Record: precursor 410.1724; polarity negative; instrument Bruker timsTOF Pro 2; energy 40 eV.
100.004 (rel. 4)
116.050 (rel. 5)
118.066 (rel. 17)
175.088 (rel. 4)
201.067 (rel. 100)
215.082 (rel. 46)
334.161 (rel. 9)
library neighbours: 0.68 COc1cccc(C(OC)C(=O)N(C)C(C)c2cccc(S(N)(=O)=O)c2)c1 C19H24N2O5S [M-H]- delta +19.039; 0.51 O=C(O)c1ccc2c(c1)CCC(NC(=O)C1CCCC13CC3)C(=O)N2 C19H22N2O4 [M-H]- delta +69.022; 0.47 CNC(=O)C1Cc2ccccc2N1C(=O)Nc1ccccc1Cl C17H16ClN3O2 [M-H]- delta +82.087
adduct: [M+HCOO]-
formula: C21H23N3O3
name: N-{2-[3-(hydroxymethyl)-2,3-dihydro-1H-indol-1-yl]-2-oxoethyl}-1,2,3,4-tetrahydroisoquinoline-2-carboxamide
smiles: O=C(NCC(=O)N1CC(CO)c2ccccc21)N1CCc2ccccc2C1
